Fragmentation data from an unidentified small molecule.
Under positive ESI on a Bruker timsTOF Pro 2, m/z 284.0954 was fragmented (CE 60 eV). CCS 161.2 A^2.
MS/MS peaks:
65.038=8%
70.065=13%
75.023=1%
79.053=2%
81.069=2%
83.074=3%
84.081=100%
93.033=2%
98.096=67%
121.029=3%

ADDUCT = [M+H]+
FORMULA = C13H17NO4S
SMILES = c1cc(C(=O)O)cc(S(=O)(=O)N2CCCC(C)C2)c1
NAME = 3-[(3-methylpiperidin-1-yl)sulfonyl]benzoic acid
